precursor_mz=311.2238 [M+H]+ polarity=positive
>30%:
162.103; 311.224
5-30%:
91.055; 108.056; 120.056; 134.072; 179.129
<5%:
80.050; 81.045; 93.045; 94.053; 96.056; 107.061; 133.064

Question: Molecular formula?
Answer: C19H26N4
Question: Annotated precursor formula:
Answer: C19H27N4+
Question: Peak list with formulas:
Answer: 179.129 C9H15N4+, 162.103 C9H12N3+, 134.072 C7H8N3+, 120.056 C6H6N3+, 108.056 C5H6N3+, 107.061 C6H7N2+, 81.045 C4H5N2+
Question: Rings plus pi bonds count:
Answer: 9
Question: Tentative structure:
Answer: CC(C)(CNC1CCCN(c2cccnn2)C1)c1ccccc1
Question: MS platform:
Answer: Bruker timsTOF Pro 2
Question: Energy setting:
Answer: stepped 20/40/60 eV
Question: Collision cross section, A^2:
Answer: 170.9
